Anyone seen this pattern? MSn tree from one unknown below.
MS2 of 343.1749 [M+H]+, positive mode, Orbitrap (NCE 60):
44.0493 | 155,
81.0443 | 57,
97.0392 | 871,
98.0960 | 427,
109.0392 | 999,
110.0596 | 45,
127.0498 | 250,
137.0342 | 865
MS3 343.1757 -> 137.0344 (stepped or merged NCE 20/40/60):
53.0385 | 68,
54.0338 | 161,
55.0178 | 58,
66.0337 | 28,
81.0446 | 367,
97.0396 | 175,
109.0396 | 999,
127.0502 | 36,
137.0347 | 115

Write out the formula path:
C18H23N4O3+ -(C12H18N2O)-> C6H5N2O2+
FORMULA: C18H22N4O3
SMILES: Cc1cccc(OCC2CCCN(C(=O)Cn3ncccc3=O)C2)n1
